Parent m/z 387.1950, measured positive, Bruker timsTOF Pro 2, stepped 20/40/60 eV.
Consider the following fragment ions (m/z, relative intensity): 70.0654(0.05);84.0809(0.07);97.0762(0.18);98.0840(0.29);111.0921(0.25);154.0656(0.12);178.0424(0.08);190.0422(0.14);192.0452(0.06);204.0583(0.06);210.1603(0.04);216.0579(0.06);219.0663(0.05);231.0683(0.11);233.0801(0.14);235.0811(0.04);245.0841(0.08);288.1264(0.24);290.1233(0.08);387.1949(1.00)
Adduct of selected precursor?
[M+H]+
Theoretical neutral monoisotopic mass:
386.1873
Ion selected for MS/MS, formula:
C21H28ClN4O+
Which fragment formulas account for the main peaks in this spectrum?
288.1264 C16H19ClN3+, 245.0841 C14H14ClN2+, 231.0683 C13H12ClN2+, 190.0422 C11H9ClN+, 154.0656 C11H8N+, 111.0921 C6H11N2+, 98.0840 C5H10N2+, 97.0762 C5H9N2+
m/z 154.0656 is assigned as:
C11H8N+
Loss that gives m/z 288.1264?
C5H9NO
Based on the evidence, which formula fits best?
C21H27ClN4O
Rings/DBs:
10
Key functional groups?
amide; tertiary amine; benzene ring; pyridine; piperazine; pyrrolidine; aryl chloride
Translate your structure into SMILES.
Cc1c(Cl)c(CN2CCN(CC(=O)N3CCCC3)CC2)nc2ccccc12
